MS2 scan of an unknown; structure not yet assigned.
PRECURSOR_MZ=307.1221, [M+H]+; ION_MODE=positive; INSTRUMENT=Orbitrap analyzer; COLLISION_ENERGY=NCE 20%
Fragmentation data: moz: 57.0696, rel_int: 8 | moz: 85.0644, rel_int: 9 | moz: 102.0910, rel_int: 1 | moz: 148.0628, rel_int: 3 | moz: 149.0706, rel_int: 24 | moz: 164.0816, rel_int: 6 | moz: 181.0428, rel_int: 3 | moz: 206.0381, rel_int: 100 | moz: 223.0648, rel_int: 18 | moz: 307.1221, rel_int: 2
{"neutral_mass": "306.1150", "precursor_ion": "C14H19N4O2S+", "fragments": "223.0648 C9H11N4OS+, 206.0381 C9H8N3OS+, 149.0706 C8H9N2O+", "diagnostic_ions": "57.0696 = butyl cation", "formula": "C14H18N4O2S", "rdbe": "8", "groups": "amide; nitrile; pyridine", "smiles": "N(C(=O)CC(C)C)C(=S)Nn1c(C)cc(C)c(C#N)c1=O", "name": "N-(3-cyano-4,6-dimethyl-2-oxo-1(2H)-pyridinyl)-N'-(3-methylbutanoyl)thiourea"}
